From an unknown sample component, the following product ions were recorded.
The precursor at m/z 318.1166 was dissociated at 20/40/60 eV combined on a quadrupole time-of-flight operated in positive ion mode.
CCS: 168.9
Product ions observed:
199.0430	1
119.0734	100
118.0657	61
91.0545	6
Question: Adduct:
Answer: [M+H]+
Question: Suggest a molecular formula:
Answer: C17H19NO3S
Question: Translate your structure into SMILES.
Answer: CCOc1ccc(S(=O)(=O)N2CCc3ccccc32)cc1C
